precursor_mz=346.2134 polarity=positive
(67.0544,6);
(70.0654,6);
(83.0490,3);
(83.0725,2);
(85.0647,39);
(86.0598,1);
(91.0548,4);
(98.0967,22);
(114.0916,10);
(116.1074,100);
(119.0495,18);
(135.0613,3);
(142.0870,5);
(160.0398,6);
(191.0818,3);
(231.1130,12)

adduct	[M+H]+
formula	C19H27N3O3
fragments	116.1074 C6H14NO+; 98.0967 C6H12N+; 85.0647 C5H9O+
smiles	C(NC(=O)N(C)CC1CCCO1)c1cccc(C(=O)N2CCCC2)c1
instrument	Bruker timsTOF Pro 2
collision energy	40 eV
ccs	181.2
